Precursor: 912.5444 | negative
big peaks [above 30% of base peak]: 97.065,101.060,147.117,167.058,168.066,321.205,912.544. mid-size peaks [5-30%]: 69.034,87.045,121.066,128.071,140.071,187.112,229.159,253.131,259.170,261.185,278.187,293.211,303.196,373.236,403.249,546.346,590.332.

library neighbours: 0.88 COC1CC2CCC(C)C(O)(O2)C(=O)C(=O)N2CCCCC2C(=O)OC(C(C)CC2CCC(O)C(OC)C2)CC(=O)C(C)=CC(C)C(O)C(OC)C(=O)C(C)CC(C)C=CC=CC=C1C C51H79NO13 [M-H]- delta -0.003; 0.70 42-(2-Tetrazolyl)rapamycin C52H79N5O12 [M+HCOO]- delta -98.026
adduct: [M-H]-
neutral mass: 913.5551
formula: C51H79NO13
fragments: 321.205 C19H29O4-, 167.058 C8H9NO3-, 101.060 C5H9O2-
groups: carboxylic acid; amide; ketone; alcohol; methoxy; piperidine
smiles: COC(CC1CCC(C)C(O)(C(=O)C(=O)N2CCCCC2C(=O)O)O1)C(C)=CC=CC=CC(C)CC(C)C(=O)C(OC)C(O)C(C)=CC(C)C(=O)C=CC(C)CC1CCC(O)C(OC)C1
name: Seco Rapamycin
instrument: Orbitrap ID-X
collision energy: NCE 20/30/60 merged
